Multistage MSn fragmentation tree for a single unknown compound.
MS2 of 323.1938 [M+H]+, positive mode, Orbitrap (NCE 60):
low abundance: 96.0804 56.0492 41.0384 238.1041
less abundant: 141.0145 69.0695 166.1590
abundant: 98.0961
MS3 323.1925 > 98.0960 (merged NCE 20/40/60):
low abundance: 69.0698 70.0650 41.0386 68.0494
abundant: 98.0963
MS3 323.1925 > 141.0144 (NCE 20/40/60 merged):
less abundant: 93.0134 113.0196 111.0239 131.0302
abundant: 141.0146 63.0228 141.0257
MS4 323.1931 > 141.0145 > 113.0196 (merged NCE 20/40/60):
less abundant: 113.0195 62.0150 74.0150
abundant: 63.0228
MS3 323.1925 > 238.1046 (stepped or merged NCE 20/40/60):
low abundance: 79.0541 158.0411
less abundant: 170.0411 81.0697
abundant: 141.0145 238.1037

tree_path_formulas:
C18H25F2N2O+ -(C12H13F2NO)-> C6H12N+
C18H25F2N2O+ -(C11H22N2)-> C7H3F2O+ -(CO)-> C6H3F2+
C18H25F2N2O+ -(C5H11N)-> C13H14F2NO+
FORMULA: C18H24F2N2O
SMILES: O=C(NCC1CCN(C2CCCC2)CC1)c1c(F)cccc1F
